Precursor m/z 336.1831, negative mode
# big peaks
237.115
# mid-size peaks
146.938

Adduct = [M-H]-
Formula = C19H23N5O
Smiles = CCCCNC(=O)Cc1c(C)nc2nc(-c3ccccc3)nn2c1C
Name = N-BUTYL-2-{5,7-DIMETHYL-2-PHENYL-[1,2,4]TRIAZOLO[1,5-A]PYRIMIDIN-6-YL}ACETAMIDE
Instrument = Orbitrap ID-X
Collision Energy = NCE 30
